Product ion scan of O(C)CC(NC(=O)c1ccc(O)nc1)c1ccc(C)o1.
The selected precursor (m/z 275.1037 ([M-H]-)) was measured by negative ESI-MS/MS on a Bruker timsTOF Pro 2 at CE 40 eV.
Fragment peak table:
30-100%: [93.0219 94.0297]
5-30%: [119.0256 121.0163 135.0203 136.0404]
0-5%: [91.0306 200.0712]
Ion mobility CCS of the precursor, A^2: 175.2
